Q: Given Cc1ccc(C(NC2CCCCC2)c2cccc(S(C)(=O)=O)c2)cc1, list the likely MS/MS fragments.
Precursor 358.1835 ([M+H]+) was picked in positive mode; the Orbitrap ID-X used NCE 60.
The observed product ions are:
strong (>30%): 165.0702 180.0937 [C14H12+]
medium (5-30%): 178.0782 [C14H10+] 179.0859 [C14H11+]
